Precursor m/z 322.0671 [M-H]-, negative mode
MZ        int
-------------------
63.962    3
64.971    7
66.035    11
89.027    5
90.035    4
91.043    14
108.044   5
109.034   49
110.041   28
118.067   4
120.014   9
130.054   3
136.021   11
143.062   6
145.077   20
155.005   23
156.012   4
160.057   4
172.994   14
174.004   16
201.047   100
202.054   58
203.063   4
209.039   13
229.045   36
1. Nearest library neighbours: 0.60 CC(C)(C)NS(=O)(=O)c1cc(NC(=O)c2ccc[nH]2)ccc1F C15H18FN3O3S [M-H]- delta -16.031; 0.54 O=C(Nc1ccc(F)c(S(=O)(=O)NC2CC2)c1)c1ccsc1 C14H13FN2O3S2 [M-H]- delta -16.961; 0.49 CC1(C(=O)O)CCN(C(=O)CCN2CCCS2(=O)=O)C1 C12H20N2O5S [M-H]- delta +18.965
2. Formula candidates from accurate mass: C14H14FN3O3S (+1.2 ppm), C14H12ClF2N5 (-1.7 ppm), C15H7F2N7 (+4.0 ppm), C11H16Cl2FN5O (+8.6 ppm); 71 CHNOPSFCl formulas within 10 ppm
3. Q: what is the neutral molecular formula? C14H14FN3O3S
4. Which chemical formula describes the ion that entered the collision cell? C14H13FN3O3S-
5. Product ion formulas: 229.045 C9H10FN2O2S-; 201.047 C11H6FN2O-; 174.004 C6H5FNO2S-; 155.005 C6H5NO2S-; 110.041 C6H5FN-
6. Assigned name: N-[3-(cyclopropylsulfamoyl)-4-fluorophenyl]-1H-pyrrole-2-carboxamide
7. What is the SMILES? O=C(Nc1ccc(F)c(S(=O)(=O)NC2CC2)c1)c1ccc[nH]1
8. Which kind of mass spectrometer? Bruker timsTOF Pro 2
9. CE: 40 eV
10. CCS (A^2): 173.0
